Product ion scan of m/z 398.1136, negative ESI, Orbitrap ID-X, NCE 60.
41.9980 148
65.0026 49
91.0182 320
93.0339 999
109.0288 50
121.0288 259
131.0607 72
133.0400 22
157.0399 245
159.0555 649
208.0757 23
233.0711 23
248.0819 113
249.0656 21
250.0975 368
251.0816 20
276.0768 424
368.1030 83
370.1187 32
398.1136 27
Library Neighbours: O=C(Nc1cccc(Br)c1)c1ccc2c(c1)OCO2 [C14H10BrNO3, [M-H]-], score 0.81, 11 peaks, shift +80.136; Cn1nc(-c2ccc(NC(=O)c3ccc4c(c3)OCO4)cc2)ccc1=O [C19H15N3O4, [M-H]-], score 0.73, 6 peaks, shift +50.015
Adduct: [M-H]-
Neutral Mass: 399.1219
Candidate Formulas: C23H17N3O4 (-2.6 ppm), C17H22ClN3O6 (+2.9 ppm), C10H24F3N5O4S2 (-3.3 ppm); 74 CHNOPSFCl formulas within 5 ppm
Formula: C23H17N3O4
Fragments: 276.0768 C16H10N3O2-, 159.0555 C9H7N2O-, 93.0339 C6H5O-
Diagnostic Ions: 41.9980 = cyanate
Groups: amide, benzene ring, pyrimidine
Smiles: Cc1nc2ccccc2c(=O)n1-c1cccc(NC(=O)c2ccc3c(c2)OCO3)c1
